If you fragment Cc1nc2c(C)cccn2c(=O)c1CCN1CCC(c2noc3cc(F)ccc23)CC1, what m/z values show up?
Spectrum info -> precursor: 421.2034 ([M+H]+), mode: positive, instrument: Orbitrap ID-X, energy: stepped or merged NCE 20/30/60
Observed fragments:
110.0599:16 133.0759:32[C8H9N2+] 173.1078:2[C11H13N2+] 201.1026:100[C12H13N2O+] 421.2047:12[C24H26FN4O2+]
